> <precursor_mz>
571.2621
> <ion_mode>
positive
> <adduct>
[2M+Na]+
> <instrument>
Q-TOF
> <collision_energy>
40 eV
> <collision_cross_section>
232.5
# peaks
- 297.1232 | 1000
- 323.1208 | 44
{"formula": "C12H22N2O3S", "rdbe": "3"}
